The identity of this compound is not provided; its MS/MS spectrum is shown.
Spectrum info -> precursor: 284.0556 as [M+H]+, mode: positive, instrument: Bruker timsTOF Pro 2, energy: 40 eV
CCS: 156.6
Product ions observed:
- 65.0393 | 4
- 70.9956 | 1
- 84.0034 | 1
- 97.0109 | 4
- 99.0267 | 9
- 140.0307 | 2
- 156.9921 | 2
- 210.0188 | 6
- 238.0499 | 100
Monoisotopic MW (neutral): 283.0479. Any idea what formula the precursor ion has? C13H12F2NO2S+. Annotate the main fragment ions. 238.0499 C12H10F2NS+, 210.0188 C10H6F2NS+. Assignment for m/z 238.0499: C12H10F2NS+. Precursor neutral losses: CH2O2 (formic acid (or H2O + CO)) to 238.0499. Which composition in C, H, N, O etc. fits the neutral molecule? C13H11F2NO2S. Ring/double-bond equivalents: 8. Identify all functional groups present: carboxylic acid, benzene ring, thiazole, aryl fluoride. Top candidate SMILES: CC(C)(C(=O)O)c1csc(-c2cc(F)ccc2F)n1.
